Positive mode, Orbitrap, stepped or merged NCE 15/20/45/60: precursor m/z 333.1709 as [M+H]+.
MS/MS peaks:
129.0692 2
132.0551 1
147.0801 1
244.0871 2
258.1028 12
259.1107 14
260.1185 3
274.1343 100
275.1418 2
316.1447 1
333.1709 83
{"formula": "C20H20N4O", "name": "3-[9-methyl-2-(4-methylphenyl)-9H-imidazo[1,2-a]benzimidazol-3-yl]propanamide", "smiles": "Cc1ccc(-c2nc3n(C)c4ccccc4n3c2CCC(N)=O)cc1"}
